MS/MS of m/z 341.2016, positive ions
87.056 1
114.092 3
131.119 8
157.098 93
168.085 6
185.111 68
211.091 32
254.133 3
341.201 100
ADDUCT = [M+H]+
CANDIDATE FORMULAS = C16H28N4O2S (+3.0 ppm), C23H29Cl (-4.3 ppm), C15H32O6S (+6.9 ppm), C20H30ClFO (-7.6 ppm); 32 CHNOPSFCl formulas within 10 ppm
FORMULA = C16H28N4O2S
FRAGMENTS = 254.133 C12H20N3OS+, 211.091 C10H15N2OS+, 185.111 C9H17N2S+, 168.085 C9H14NS+, 157.098 C7H13N2O2+, 131.119 C6H15N2O+
NEUTRAL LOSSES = C4H9NO (morpholine) to 254.133
GROUPS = tertiary amine; urea; morpholine; thiazole
SMILES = CC(C)(C)c1csc(CCNC(=O)NCCN2CCOCC2)n1
INSTRUMENT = Bruker timsTOF Pro 2
COLLISION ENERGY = 20 eV
CCS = 187.4
